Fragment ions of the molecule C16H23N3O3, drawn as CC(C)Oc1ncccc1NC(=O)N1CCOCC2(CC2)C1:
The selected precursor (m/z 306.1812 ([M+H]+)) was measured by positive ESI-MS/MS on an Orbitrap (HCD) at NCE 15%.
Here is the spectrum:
mz: [128.107, 137.034, 154.086, 264.134, 306.181]
intensity: [100, 18, 2, 17, 4]
assignment: ["C7H14NO+", "C6H5N2O2+", "C8H12NO2+", "C13H18N3O3+", "C16H24N3O3+"]
